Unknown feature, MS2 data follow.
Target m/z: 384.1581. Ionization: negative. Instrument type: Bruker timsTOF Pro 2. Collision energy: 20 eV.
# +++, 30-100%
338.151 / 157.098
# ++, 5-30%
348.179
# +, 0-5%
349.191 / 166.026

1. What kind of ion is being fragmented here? [M+HCOO]-
2. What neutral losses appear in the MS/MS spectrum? CH2O2 (formic acid from the adduct) to 338.151
3. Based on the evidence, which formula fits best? C16H22FN3O4
4. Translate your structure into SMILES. CNC(=O)CC1CN(C(=O)NCc2c(F)cccc2OC)CC1O
